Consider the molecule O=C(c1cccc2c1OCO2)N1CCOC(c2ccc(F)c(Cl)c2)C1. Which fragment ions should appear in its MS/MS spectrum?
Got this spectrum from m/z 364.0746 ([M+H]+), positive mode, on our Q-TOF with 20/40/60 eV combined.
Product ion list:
(121.029 4) (149.024 100) (183.062 3) (184.069 5) (198.049 2)[C10H10ClFN+] (277.043 4) (346.065 7)[C18H14ClFNO3+] (364.075 37)[C18H16ClFNO4+]
Ion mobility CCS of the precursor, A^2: 180.8
